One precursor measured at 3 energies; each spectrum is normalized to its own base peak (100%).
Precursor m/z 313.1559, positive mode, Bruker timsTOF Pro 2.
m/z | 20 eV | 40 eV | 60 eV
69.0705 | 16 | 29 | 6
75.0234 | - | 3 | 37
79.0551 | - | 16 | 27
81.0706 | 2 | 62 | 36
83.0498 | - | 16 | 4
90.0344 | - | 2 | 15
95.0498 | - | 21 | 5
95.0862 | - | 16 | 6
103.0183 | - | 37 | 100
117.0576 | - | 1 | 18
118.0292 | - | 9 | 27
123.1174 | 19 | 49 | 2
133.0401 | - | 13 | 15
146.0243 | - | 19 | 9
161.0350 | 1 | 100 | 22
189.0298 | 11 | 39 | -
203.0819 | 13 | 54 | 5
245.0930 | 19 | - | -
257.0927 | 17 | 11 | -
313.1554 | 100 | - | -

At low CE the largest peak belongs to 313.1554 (C18H21N2O3+); by high CE, 103.0183 (C7H3O+) is largest.
adduct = [M+H]+
fragments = 257.0927 C14H13N2O3+; 245.0930 C13H13N2O3+; 203.0819 C11H11N2O2+; 189.0298 C9H5N2O3+; 161.0350 C8H5N2O2+; 146.0243 C8H4NO2+; 133.0401 C7H5N2O+; 123.1174 C9H15+
formula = C18H20N2O3
smiles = CC(C)=CC1C(C(=O)Nc2ccc3c(c2)C(=O)NC3=O)C1(C)C
